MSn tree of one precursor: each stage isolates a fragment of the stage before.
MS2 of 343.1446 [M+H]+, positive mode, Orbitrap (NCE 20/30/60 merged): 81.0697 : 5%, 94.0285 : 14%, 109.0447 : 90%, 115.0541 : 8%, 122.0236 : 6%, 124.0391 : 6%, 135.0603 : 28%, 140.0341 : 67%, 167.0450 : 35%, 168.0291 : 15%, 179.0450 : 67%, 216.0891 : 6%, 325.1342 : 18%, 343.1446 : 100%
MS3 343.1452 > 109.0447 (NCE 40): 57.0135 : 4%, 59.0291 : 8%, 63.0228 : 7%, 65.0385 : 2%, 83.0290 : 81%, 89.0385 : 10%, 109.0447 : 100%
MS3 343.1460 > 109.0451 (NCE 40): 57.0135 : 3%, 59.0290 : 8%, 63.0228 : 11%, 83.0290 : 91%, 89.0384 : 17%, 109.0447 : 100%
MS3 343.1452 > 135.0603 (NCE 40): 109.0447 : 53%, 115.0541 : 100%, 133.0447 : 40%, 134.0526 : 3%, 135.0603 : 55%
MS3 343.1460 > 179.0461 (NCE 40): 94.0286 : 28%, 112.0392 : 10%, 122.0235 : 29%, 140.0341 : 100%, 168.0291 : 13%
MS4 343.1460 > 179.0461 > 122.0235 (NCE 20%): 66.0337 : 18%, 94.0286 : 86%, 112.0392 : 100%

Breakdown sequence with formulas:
C19H20FN2O3+ -(C12H14N2O3)-> C7H6F+
C19H20FN2O3+ -(C12H14N2O3)-> C7H6F+
C19H20FN2O3+ -(C10H12N2O3)-> C9H8F+
C19H20FN2O3+ -(C11H13F)-> C8H7N2O3+ -(C2H3NO)-> C6H4NO2+
Question: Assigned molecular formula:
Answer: C19H19FN2O3
Question: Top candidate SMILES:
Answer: O=C(O)c1cccc(C(=O)N2CCCCC2Cc2ccc(F)cc2)n1
